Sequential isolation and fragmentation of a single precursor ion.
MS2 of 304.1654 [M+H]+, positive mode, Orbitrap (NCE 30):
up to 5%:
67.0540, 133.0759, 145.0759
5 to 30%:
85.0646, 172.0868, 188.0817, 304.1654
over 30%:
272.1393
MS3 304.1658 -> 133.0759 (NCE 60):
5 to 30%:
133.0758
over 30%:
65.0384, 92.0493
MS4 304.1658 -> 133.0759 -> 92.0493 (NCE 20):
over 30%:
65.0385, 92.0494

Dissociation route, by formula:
C16H22N3O3+ -(C8H13NO3)-> C8H9N2+ -(C2H3N)-> C6H6N+
1. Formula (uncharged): C16H21N3O3
2. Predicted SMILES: COCc1nc2ccccc2n1CC(=O)NCC1CCCO1
